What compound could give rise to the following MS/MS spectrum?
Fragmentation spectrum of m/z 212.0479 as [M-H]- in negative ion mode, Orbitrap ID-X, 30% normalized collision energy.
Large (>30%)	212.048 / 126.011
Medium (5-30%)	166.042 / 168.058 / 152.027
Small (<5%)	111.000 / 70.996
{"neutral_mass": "213.0557", "formula": "C10H12ClNO2", "smiles": "CC(C)(Nc1ccc(Cl)cc1)C(=O)O"}
